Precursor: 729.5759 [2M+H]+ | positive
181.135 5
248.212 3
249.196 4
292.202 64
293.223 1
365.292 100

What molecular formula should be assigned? C20H36N4O2
Compound: 4-{3,9-diazaspiro[5.5]undecane-3-carbonyl}-N,N-diethylpiperidine-1-carboxamide
Proposed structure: CCN(CC)C(=O)N1CCC(C(=O)N2CCC3(CCNCC3)CC2)CC1
Which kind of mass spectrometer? Bruker timsTOF Pro 2
CE: stepped 20/40/60 eV
Collision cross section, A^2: 293.0
